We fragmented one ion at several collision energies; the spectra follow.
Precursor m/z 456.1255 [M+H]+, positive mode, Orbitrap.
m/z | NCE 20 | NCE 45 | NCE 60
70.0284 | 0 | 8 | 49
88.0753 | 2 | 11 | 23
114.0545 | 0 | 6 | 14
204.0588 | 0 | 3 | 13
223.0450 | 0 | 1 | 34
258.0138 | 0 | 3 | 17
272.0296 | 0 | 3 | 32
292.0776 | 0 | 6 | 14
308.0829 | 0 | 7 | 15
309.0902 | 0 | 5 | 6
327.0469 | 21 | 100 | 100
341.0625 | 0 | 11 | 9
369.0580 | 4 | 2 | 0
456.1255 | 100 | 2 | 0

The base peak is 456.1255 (C22H23ClN5O2S+) when the collision energy is low and 327.0469 (C16H12ClN4S+) when it is high.
{"formula": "C22H22ClN5O2S", "smiles": "Cc1nnc2n1-c1sc(CCC(=O)N3CCOCC3)cc1C(c1ccccc1Cl)=NC2", "name": "Apafant"}
